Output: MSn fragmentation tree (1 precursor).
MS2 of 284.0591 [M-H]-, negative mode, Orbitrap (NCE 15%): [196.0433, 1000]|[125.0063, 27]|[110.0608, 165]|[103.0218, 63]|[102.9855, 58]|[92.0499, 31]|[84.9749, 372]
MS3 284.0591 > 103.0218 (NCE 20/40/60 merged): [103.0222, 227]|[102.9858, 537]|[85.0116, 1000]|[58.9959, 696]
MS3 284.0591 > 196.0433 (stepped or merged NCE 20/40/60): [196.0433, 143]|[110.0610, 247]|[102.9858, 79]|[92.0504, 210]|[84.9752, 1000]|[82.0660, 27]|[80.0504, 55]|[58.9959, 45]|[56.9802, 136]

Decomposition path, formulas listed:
C12H14NO5S- -(C8H7NO4)-> C4H7OS-
C12H14NO5S- -(C3H4O3)-> C9H10NO2S-
Q: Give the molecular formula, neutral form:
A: C12H15NO5S
Q: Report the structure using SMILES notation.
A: CC(O)C1C(=O)N2C(C(=O)O)=C(C3CCCO3)SC12
Q: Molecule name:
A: faropenem
